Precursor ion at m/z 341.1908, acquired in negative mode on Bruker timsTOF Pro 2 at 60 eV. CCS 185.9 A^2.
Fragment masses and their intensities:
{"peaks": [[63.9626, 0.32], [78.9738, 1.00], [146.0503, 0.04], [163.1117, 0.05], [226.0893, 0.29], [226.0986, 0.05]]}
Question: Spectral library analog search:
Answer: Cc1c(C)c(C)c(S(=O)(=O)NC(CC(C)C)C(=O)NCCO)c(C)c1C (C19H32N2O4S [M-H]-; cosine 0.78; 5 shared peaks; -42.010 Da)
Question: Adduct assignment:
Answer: [M-H]-
Question: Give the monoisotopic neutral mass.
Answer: 342.1977
Question: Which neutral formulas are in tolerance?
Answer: C17H30N2O3S (+1.1 ppm), C18H23FN6 (+3.7 ppm), C12H28F2N6OS (-9.5 ppm); 35 CHNOPSFCl formulas within 10 ppm
Question: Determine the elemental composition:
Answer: C17H30N2O3S
Question: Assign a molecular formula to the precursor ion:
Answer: C17H29N2O3S-
Question: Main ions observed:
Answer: 226.0893 C11H16NO2S-; 78.9738 HNO2S-; 63.9626 O2S-
Question: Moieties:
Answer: alcohol; tertiary amine; sulfonamide; benzene ring
Question: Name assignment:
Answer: 1-(dimethylamino)-2-[(2,3,4,5,6-pentamethylbenzenesulfonamido)methyl]propan-2-ol
Question: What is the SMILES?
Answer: Cc1c(C)c(C)c(S(=O)(=O)NCC(C)(O)CN(C)C)c(C)c1C
